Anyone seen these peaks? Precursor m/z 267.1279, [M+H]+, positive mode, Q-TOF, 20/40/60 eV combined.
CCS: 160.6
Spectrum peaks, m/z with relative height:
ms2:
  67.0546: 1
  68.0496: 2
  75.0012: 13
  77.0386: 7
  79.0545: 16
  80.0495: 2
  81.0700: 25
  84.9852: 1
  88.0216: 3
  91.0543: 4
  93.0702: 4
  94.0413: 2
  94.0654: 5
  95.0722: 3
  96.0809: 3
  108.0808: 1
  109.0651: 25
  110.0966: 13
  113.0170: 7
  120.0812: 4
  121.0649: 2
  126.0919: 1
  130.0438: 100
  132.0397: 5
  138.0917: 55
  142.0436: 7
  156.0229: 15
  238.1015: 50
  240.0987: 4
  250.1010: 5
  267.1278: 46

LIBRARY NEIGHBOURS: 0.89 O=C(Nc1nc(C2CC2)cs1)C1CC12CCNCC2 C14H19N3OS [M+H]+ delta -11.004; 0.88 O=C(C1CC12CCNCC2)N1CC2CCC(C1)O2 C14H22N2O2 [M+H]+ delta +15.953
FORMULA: C12H18N4OS
PRECURSOR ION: C12H19N4OS+
SMILES: CCc1nnc(NC(=O)C2CC23CCNCC3)s1
